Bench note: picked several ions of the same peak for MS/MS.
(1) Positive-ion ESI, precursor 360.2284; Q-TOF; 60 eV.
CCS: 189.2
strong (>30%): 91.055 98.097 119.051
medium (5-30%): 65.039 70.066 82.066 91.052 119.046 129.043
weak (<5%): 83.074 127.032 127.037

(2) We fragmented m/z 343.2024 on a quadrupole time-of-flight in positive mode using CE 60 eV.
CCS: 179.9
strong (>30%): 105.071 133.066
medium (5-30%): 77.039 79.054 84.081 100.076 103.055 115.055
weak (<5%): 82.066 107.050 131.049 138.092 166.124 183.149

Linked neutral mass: 342.1946 from 360.2284 as [M+NH4]+; 342.1951 from 343.2024 as [M+H]+
formula: C20H26N2O3
fragments: from the [M+H]+ precursor, 133.066 C9H9O+; 105.071 C8H9+; 100.076 C5H10NO+; 84.081 C5H10N+; 79.054 C6H7+
smiles: O=C(C1CCc2cccc(O)c21)N1CCC(N2CCCCC2=O)CC1
